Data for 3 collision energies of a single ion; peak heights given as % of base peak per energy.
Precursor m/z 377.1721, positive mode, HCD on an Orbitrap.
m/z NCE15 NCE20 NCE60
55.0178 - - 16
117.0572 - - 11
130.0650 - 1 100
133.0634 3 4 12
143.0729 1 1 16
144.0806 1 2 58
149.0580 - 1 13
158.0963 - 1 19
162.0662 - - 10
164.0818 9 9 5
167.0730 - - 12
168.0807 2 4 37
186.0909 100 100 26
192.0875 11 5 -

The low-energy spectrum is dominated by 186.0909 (C12H12NO+), the high-energy spectrum by 130.0650 (C9H8N+).
Question: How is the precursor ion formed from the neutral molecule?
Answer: [M+H]+
Question: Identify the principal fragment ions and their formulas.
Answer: 192.0875 C8H10N5O+, 186.0909 C12H12NO+, 168.0807 C12H10N+, 167.0730 C12H9N+, 158.0963 C11H12N+, 144.0806 C10H10N+, 143.0729 C10H9N+, 130.0650 C9H8N+
Question: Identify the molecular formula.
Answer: C20H20N6O2
Question: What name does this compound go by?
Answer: 4-(1H-indol-3-yl)-N-[4-methoxy-3-(1H-tetrazol-1-yl)phenyl]butanamide
Question: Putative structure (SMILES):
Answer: COc1ccc(NC(=O)CCCc2c[nH]c3ccccc23)cc1-n1cnnn1
